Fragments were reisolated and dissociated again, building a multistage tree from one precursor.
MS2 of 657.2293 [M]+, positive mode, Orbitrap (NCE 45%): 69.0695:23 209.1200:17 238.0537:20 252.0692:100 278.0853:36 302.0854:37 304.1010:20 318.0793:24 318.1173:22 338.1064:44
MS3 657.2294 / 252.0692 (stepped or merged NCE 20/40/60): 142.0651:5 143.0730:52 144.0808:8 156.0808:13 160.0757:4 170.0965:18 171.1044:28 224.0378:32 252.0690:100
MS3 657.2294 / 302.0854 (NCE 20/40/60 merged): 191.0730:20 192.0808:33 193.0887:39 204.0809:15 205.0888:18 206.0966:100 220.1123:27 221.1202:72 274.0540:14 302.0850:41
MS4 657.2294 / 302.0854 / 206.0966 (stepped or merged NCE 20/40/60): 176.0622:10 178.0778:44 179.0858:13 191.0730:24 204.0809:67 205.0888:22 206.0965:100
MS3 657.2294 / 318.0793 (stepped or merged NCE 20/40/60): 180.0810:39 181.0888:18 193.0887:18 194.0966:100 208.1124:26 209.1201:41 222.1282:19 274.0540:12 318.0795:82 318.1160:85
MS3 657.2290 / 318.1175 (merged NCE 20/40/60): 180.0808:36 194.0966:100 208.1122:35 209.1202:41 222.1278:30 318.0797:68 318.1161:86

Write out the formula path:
C33H41N2O8S2+, minus C21H27NO5S gives C12H14NO3S+
C33H41N2O8S2+, minus C17H25NO5S gives C16H16NO3S+
C33H41N2O8S2+, minus C17H25NO4S gives C16H16NO4S+
formula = C33H41N2O8S2+
smiles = CCN1C(=CC=CC=CC2=[N+](CCCCCC(=O)O)c3ccc(S(=O)(=O)O)cc3C2(C)C)C(C)(C)c2cc(S(=O)(=O)O)ccc21
